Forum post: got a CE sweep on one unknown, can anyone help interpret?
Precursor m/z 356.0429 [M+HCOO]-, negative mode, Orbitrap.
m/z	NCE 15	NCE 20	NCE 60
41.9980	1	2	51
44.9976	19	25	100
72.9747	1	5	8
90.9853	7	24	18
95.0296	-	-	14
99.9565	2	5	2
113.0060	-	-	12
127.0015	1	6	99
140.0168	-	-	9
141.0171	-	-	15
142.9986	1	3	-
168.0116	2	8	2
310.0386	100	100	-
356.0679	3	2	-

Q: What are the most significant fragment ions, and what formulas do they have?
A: 310.0386 C14H13FNO2S2-; 141.0171 C7H6FS-; 127.0015 C6H4FS-; 113.0060 C5H5OS-; 95.0296 C6H4F-; 41.9980 CNO-
Q: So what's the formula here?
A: C14H14FNO2S2
Q: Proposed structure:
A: O=C(CSc1ccc(F)cc1)NCC(O)c1ccsc1
